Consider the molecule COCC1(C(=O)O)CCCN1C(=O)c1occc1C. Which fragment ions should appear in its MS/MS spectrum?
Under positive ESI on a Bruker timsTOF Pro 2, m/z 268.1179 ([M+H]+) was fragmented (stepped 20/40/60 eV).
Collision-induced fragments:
          Ion m/z RelativeIntensity        assignment
         268.1193                 2        C13H18NO5+
         236.0924                63        C12H14NO4+
         222.1132                27        C12H16NO3+
         194.1184                 3        C11H16NO2+
         190.0871                 6        C11H12NO2+
         163.0995                 3         C10H13NO+
         162.0917                 3         C10H12NO+
         114.0919                12          C6H12NO+
         109.0290               100           C6H5O2+
          82.0658                 4            C5H8N+
          81.0344                 3            C5H5O+
